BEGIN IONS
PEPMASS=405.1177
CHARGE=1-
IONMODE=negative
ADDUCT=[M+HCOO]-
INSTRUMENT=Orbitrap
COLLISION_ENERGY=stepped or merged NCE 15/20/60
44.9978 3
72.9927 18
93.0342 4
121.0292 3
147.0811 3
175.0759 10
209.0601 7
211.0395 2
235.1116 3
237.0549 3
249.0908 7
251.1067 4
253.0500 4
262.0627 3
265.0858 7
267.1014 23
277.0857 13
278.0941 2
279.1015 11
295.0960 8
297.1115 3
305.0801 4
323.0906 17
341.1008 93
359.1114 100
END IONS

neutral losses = CH2O2 (formic acid from the adduct) to 359.1114
formula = C19H20O7
smiles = CC1CC(=O)C2C(O)(C1)CC(O)C13OC21C(=O)c1cccc(O)c1C3O
